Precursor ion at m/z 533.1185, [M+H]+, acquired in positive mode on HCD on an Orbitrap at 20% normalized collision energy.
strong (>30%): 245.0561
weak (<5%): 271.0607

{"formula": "C27H20N2O10", "precursor_ion": "C27H21N2O10+", "fragments": "245.0561 C12H9N2O4+", "groups": "ester, lactam, imide, aldehyde, phenol, methoxy, benzene ring", "name": "Dethiosecoemestrin", "smiles": "COc1ccc(C(=O)OC2C=COC=C3C=C4C(=O)N(C)C(=O)C(=O)N4C32)cc1Oc1cc(C=O)ccc1O", "main_genus": "Aspergillus"}
